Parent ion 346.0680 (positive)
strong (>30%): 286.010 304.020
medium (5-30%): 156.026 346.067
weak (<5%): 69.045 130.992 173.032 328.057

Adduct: [M+H]+
Neutral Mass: 345.0595
Formula: C13H13F2N3O4S
Fragments: 328.057 C13H12F2N3O3S+; 304.020 C10H8F2N3O4S+; 286.010 C10H6F2N3O3S+; 156.026 C7H4F2NO+
Neutral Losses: H2O (water) to 328.057, C3H6 (propene) to 304.020
Smiles: CC(C)n1cc(S(=O)(=O)Nc2cc(F)c(C(=O)O)c(F)c2)cn1
Instrument: Bruker timsTOF Pro 2
Collision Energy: 20 eV
Ccs: 245.3
